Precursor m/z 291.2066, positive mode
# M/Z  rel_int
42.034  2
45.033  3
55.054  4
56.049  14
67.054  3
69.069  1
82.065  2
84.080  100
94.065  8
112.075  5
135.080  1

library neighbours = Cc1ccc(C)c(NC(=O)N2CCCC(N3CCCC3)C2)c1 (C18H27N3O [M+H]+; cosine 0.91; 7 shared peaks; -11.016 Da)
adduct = [M+H]+
formula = C17H26N2O2
rdbe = 6
smiles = CCC(C)C(O)C(=O)N1CCCC(Nc2ccccc2)C1
instrument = Orbitrap ID-X
collision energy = NCE 60%
